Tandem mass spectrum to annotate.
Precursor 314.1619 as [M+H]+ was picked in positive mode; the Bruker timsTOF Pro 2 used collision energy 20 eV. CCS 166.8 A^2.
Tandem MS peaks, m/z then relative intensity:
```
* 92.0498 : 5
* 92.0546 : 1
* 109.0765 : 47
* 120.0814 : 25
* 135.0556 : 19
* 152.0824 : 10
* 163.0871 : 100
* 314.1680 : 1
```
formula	C16H19N5O2
name	1-{1-[4-(carbamoylamino)phenyl]ethyl}-3-[(pyridin-2-yl)methyl]urea
smiles	CC(NC(=O)NCc1ccccn1)c1ccc(NC(N)=O)cc1
